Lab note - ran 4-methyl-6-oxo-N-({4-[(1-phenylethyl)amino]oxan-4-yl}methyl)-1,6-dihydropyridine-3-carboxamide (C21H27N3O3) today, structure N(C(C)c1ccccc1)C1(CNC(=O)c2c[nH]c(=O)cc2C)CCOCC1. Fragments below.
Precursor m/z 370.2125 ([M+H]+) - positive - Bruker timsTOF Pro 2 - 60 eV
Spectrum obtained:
**High** 105.0703 / 136.0397
**Mid** 77.0390 / 79.0546 / 80.0498 / 97.0649 / 103.0546 / 108.0449
**Low** 81.0341 / 96.0810 / 114.0913 / 118.0290
CCS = 192.2
